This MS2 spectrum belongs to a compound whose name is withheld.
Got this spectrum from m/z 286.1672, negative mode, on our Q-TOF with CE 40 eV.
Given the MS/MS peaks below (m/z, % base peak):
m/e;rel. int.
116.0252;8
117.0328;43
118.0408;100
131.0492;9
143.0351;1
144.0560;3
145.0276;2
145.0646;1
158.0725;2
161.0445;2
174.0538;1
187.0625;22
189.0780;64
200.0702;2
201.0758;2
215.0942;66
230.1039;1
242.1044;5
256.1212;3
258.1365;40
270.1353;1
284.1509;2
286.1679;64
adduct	[M-H]-
formula	C15H21N5O
smiles	CCN1CCC(N(CC)C(=O)c2cncc3nc[nH]c23)C1
